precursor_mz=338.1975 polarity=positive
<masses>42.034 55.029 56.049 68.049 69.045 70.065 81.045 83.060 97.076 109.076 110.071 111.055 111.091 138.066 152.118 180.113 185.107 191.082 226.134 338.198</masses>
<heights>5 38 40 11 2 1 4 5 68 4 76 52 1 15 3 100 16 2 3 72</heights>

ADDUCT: [M+H]+
NEUTRAL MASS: 337.1903
CANDIDATE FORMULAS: C19H23N5O (-0.1 ppm), C15H28FNO6 (+0.5 ppm), C16H29F2NO2S (+4.5 ppm); 11 CHNOPSFCl formulas within 5 ppm
FORMULA: C19H23N5O
RDBE: 11
SMILES: CC(C)c1noc(CN2CC(n3c(C4CC4)nc4ccccc43)C2)n1
NAME: 2-cyclopropyl-1-(1-{[3-(propan-2-yl)-1,2,4-oxadiazol-5-yl]methyl}azetidin-3-yl)-1H-1,3-benzodiazole
INSTRUMENT: Orbitrap ID-X
COLLISION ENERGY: NCE 30
